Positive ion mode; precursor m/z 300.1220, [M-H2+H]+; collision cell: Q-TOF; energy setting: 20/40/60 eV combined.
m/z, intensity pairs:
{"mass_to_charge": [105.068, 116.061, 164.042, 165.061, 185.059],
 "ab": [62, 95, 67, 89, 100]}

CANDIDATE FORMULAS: C12H20ClN5O2 (-0.6 ppm), C15H18F3NO2 (+4.7 ppm), C13H23N3OS2 (+7.0 ppm), C8H15F4N7O (+9.8 ppm); 32 CHNOPSFCl formulas within 10 ppm
FORMULA: C15H18F3NO2
FRAGMENTS: 185.059 C12H9O2+; 164.042 C10H6F2+; 116.061 C9H8+; 105.068 C8H9+
GROUPS: carboxylic acid, tertiary amine, benzene ring, pyrrolidine, trifluoromethyl
SMILES: O=C(O)C1CCCN1CCCc1ccc(C(F)(F)F)cc1
